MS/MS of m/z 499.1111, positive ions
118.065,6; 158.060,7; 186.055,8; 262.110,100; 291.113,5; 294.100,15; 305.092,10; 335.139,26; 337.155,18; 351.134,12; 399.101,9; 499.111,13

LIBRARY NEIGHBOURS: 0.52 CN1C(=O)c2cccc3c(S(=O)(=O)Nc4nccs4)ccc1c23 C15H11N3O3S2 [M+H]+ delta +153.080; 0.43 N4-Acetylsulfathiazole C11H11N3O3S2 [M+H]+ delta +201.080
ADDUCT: [M+H]+
NEUTRAL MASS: 498.1032
CANDIDATE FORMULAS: C12H24F6N4O6S2 (-0.6 ppm), C23H22N4O5S2 (+1.3 ppm), C11H29Cl2N10O2PS2 (+1.4 ppm); 258 CHNOPSFCl formulas within 5 ppm
FORMULA: C23H22N4O5S2
RDBE: 15
SMILES: CCOC(=O)C1(C)C=C(Nc2ccc(S(=O)(=O)Nc3nccs3)cc2)C(=O)N1c1ccccc1
INSTRUMENT: Orbitrap ID-X
COLLISION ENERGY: NCE 20/30/60 merged
